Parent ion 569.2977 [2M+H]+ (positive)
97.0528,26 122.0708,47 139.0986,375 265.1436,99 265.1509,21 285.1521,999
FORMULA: C13H18F2N4O
GROUPS: amide
SMILES: O=C(NCc1nncn1C1CC1)C1CCCC(F)(F)C1
INSTRUMENT: Bruker timsTOF Pro 2
COLLISION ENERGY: 40 eV
CCS: 223.4
